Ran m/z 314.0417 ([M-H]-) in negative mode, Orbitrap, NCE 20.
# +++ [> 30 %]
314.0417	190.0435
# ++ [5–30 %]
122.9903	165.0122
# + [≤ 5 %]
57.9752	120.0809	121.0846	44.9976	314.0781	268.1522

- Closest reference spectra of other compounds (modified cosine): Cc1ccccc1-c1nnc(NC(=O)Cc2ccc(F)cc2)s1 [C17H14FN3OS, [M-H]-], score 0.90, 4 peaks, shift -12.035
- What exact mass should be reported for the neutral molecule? 315.0500
- What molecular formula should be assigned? C15H13N3OS2
- Major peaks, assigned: 122.9903 C6H3OS-
- In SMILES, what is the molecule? O=C(Cc1cccs1)Nc1nnc(Cc2ccccc2)s1
- Known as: N-(5-benzyl-1,3,4-thiadiazol-2-yl)-2-(thiophen-2-yl)acetamide
